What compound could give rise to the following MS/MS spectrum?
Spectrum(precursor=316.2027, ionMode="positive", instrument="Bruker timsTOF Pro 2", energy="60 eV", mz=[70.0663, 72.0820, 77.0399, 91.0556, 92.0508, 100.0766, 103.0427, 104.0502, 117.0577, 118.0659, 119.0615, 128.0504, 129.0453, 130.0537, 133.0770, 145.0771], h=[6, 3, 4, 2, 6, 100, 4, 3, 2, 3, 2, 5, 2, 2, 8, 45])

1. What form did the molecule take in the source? [M+H]+
2. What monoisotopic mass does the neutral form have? 315.1947
3. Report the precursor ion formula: C18H26N3O2+
4. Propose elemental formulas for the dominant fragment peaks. 145.0771 C9H9N2+, 133.0770 C8H9N2+, 128.0504 C9H6N+, 103.0427 C7H5N+, 100.0766 C5H10NO+, 92.0508 C6H6N+, 77.0399 C6H5+, 70.0663 C4H8N+
5. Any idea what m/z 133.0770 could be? C8H9N2+
6. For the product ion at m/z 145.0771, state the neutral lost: C9H17NO2
7. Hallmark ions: 100.0766 = methylene-morpholinium, 77.0399 = phenyl
8. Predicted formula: C18H25N3O2
9. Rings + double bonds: 8
10. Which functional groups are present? alcohol, tertiary amine, benzene ring, morpholine, imidazole
11. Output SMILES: Cn1c(CN2CCOCC2C2CCCC2O)nc2ccccc21
